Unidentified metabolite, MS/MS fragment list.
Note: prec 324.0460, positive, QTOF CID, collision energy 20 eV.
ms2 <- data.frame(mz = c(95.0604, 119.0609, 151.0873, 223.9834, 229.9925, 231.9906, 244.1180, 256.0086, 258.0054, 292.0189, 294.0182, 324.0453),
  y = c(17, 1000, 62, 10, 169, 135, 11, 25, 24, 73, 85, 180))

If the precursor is [M+H]+, then M = 324.0460 - 1.0073 = 323.0387 Da.
The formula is C12H14BrN5O (+1.7 ppm, RDBE 8).
Product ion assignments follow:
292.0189 C11H11BrN5+, loss of methanol (CH4O)
229.9925 C7H9BrN3O+, loss of C5H6N2
151.0873 C8H11N2O+, loss of C4H4BrN3
119.0609 C7H7N2+, loss of C5H8BrN3O
Cleavage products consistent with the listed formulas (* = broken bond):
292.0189 *C1CC(c2ncc[nH]2)N(c2ncncc2Br)C1
229.9925 *C(CN(*)c1ncncc1Br)OC
151.0873 *CC(CC(*)c1ncc[nH]1)OC
The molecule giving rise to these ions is c1(Br)cncnc1N1CC(OC)CC1c1ncc[nH]1 (C12H14BrN5O).
